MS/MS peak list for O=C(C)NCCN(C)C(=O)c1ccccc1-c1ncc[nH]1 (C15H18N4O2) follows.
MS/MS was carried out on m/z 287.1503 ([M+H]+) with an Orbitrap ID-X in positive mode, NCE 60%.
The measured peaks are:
- intense: 171.0553, 86.0597
- moderate: 143.0602, 162.0661, 100.0754, 116.0492
- faint: 44.0493, 146.0712, 130.0285, 58.0648
